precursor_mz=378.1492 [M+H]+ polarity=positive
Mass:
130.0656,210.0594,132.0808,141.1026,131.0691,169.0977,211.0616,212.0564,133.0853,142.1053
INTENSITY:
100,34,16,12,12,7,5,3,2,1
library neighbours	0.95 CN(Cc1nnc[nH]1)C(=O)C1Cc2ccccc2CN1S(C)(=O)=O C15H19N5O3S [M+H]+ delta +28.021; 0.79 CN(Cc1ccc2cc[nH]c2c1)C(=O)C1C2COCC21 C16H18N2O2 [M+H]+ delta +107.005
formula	C18H23N3O4S
smiles	N12CCN(C(=O)C3Cc4ccccc4CN3S(C)(=O)=O)CC1CCC2=O
instrument	Bruker timsTOF Pro 2
collision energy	40 eV
ccs	178.8
